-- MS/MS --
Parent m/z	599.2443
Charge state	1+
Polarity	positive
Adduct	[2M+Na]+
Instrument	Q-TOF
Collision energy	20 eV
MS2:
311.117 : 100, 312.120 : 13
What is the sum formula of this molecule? C16H17FN2O2.
